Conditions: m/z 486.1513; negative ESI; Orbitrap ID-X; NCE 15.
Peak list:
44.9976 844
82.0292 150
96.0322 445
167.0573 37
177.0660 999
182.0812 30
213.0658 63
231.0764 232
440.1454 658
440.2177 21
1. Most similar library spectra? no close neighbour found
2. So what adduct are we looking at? [M+HCOO]-
3. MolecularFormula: C22H23N3O7
4. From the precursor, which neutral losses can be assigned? CH2O2 (formic acid from the adduct) to 440.1454
5. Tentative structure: COc1cc(NC(=O)C2C3C=CC4(CN(c5cc(C)on5)C(=O)C24)O3)cc(OC)c1OC
